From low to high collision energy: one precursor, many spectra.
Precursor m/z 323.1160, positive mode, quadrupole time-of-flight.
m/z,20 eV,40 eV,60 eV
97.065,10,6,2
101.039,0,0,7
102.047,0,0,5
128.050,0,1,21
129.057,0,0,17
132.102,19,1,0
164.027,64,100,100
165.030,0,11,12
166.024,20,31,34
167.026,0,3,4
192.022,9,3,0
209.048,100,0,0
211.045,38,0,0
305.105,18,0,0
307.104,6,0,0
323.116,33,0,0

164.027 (C9H7ClN+) becomes the base peak at high energy, while 209.048 (C10H10ClN2O+) holds that role at low energy.
Give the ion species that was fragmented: [M+H]+. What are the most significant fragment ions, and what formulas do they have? 305.105 C16H18ClN2O2+; 209.048 C10H10ClN2O+; 164.027 C9H7ClN+; 132.102 C6H14NO2+; 129.057 C9H7N+; 128.050 C9H6N+; 97.065 C6H9O+. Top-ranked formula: C16H19ClN2O3. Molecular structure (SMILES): O=C(Cc1c[nH]c2ccc(Cl)cc12)NC1(CO)CCOCC1.
